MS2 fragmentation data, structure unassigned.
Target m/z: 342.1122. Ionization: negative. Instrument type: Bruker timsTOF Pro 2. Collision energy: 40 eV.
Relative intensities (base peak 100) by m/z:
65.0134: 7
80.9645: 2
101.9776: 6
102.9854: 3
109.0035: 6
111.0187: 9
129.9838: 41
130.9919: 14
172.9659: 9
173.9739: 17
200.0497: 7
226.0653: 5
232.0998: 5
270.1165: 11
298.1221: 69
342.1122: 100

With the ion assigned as [M-H]-, the free molecule has mass 342.1122 + 1.0073 = 343.1195.
How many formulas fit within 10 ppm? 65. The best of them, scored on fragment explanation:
C9H22ClN7O3S +0.4 ppm, 81%
C13H23ClFNO6 -0.9 ppm, 59%
C12H23F2N3O2S2 -1.5 ppm, 84%
C14H21N3O5S -2.1 ppm, 86%
Chosen: C14H21N3O5S. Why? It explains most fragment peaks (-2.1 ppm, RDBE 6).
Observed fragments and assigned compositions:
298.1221 C13H20N3O3S-, loss of carbon dioxide (CO2)
200.0497 C7H10N3O2S-, loss of C7H10O3
173.9739 C4H2N2O4S-, loss of C10H18NO
172.9659 C4HN2O4S-, loss of C10H19NO
130.9919 C3H3N2O2S-, loss of C11H17NO3
129.9838 C3H2N2O2S-, loss of C11H18NO3
111.0187 C4H3N2O2-, loss of C10H17NO3S
109.0035 C4HN2O2-, loss of C10H19NO3S
65.0134 C3HN2-, loss of C11H19NO5S
Interpreted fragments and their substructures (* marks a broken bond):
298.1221 *c1cn[nH]c1S(=O)(=O)N1CC(C)(C)OC2(CCCC2)C1
173.9739 *S(=O)(=O)c1[nH]ncc1C(=O)O
172.9659 *S(=O)(=O)c1[nH]ncc1C(=O)O
130.9919 *c1cn[nH]c1S(*)(=O)=O
What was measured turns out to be CC1(C)CN(S(=O)(=O)c2[nH]ncc2C(=O)O)CC2(CCCC2)O1, i.e. C14H21N3O5S.
